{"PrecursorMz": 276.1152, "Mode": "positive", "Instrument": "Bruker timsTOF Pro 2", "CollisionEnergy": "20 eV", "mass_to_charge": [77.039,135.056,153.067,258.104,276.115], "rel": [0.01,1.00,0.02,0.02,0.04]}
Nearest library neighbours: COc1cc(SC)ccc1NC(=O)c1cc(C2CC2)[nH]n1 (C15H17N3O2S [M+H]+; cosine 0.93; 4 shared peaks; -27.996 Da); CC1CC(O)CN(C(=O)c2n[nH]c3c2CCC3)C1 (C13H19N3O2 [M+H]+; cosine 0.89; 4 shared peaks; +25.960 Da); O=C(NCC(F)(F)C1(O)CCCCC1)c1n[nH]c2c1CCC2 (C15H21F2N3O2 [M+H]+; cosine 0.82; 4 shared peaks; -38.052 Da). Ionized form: [M+H]+. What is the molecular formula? C14H14FN3O2. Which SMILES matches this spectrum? COc1ccc(NC(=O)c2cc(C3CC3)[nH]n2)cc1F. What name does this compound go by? 5-cyclopropyl-N-(3-fluoro-4-methoxyphenyl)-1H-pyrazole-3-carboxamide.
